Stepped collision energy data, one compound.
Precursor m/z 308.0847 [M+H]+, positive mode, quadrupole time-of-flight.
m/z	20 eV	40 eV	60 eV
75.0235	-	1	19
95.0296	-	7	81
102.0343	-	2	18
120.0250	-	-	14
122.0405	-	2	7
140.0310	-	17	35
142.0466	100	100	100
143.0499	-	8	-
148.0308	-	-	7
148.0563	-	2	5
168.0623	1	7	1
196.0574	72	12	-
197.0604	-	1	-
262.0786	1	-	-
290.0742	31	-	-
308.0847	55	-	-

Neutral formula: C14H11F2N3O3. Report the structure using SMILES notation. O=C(NC1CCN(c2c(F)cccc2F)C1=O)c1ccon1. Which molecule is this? N-[1-(2,6-difluorophenyl)-2-oxopyrrolidin-3-yl]-1,2-oxazole-3-carboxamide.
